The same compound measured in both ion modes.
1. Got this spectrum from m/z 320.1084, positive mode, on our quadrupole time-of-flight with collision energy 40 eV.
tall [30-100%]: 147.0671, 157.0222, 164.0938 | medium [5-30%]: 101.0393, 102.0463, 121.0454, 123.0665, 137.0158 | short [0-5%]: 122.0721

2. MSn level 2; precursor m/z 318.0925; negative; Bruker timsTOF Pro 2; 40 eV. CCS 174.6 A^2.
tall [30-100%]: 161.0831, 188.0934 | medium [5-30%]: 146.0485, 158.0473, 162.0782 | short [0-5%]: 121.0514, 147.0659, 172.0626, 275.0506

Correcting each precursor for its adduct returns 319.1011 from 320.1084 as [M+H]+; 319.0998 from 318.0925 as [M-H]-.
Which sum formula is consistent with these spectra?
C15H15ClFN5
Fragmentation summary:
from the [M+H]+ precursor, 164.0938 C7H10N5+, 157.0222 C8H7ClF+, 147.0671 C7H7N4+, 137.0158 C8H6Cl+, 121.0454 C8H6F+
Inferred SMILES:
Cc1nc(NC(C)c2ccc(F)cc2Cl)c2cnn(C)c2n1
